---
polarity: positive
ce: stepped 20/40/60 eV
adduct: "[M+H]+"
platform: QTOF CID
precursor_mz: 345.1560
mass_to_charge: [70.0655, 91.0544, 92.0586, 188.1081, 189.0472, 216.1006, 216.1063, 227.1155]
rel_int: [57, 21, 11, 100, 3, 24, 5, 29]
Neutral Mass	344.1485
Precursor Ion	C17H21N4O4+
Formula	C17H20N4O4
Smiles	c1(CC(=O)N2CCCC2C(=O)NCCc2nc(=O)o[nH]2)ccccc1
